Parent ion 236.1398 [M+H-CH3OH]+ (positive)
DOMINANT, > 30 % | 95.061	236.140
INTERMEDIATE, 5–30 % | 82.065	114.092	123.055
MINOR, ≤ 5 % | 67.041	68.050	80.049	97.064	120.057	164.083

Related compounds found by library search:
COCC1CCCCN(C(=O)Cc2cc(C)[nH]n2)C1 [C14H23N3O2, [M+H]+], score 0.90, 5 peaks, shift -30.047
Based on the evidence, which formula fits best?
C13H21N3O3
Functional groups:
amide, methoxy, pyrrolidine, pyrazole
What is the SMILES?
COCC1CC(OC)CN1C(=O)Cc1ccn(C)n1
Which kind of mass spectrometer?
Bruker timsTOF Pro 2
Which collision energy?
stepped 20/40/60 eV
Collision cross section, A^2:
148.4
